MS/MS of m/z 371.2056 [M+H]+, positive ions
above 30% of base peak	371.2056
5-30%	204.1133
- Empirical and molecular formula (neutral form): C18H25F3N4O
- Fragment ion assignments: 204.1133 C11H14N3O+
- Rings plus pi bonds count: 7
- SMILES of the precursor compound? O=C(NCc1ccnc(N2CCCC2)c1)NC1CCC(C(F)(F)F)CC1
- Instrument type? Orbitrap ID-X
- CE: 20% (normalized)
